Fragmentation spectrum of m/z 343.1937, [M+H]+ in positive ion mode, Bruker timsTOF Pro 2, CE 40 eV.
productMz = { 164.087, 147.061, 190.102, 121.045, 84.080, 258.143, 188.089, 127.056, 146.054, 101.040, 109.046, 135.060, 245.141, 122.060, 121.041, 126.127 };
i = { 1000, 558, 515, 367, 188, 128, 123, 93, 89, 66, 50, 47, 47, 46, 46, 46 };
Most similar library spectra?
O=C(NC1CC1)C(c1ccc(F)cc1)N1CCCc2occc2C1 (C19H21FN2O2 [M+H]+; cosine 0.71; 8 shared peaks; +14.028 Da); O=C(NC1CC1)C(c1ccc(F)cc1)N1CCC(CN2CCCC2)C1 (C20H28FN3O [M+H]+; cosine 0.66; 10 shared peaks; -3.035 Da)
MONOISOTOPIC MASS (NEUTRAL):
342.1856
Determine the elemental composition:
C19H23FN4O
Which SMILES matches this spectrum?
O=C(NC1CC1)C(c1ccc(F)cc1)N1CCCC1Cn1cccn1
Identify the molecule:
N-cyclopropyl-2-(4-fluorophenyl)-2-{2-[(1H-pyrazol-1-yl)methyl]pyrrolidin-1-yl}acetamide
